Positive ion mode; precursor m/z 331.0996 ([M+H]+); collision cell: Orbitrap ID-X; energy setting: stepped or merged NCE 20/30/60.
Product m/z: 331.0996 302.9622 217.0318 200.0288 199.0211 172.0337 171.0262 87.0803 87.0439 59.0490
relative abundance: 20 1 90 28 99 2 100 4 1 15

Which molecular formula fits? C18H18O4S
Functional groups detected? ester; benzene ring; thiophene
Known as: ethyl 2-methyl-2-[(5-oxidodibenzo[b,d]thien-4-yl)oxy]propanoate
Give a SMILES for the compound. CCOC(=O)C(C)(C)Oc1cccc2c3ccccc3[s+]([O-])c12
